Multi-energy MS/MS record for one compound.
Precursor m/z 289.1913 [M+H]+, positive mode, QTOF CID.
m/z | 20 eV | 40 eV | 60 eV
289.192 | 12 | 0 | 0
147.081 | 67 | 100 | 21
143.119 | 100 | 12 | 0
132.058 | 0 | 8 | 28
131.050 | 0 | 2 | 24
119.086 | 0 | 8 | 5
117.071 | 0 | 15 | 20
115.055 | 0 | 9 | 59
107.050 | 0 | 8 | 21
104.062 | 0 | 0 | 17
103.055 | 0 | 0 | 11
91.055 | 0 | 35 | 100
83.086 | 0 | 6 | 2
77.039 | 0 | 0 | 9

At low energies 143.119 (C7H15N2O+) dominates the spectrum; 91.055 (C7H7+) does so at high energies.
{"formula": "C17H24N2O2", "smiles": "COc1cccc2c1CCC2NC(=O)NC1CCCCC1"}
